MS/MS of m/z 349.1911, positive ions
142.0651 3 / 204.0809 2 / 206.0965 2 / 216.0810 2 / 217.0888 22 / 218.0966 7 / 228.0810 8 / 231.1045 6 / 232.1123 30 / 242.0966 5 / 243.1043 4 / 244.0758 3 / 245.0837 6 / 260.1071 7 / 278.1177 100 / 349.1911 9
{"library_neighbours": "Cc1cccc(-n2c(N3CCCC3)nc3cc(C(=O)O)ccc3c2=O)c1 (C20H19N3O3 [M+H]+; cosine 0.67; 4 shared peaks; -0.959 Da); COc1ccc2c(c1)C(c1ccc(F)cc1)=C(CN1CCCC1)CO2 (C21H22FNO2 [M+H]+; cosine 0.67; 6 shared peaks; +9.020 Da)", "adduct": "[M+H]+", "formula": "C22H24N2O2", "rdbe": "12", "class": "Styrenes", "name": "Acrivastine", "smiles": "Cc1ccc(C(=CCN2CCCC2)c2cccc(C=CC(=O)O)n2)cc1", "instrument": "Orbitrap ID-X", "collision_energy": "NCE 15/20/60 merged"}
